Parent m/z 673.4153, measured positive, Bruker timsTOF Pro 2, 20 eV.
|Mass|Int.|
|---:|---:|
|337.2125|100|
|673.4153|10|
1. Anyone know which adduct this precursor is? [2M+H]+
2. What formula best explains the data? C18H28N2O4
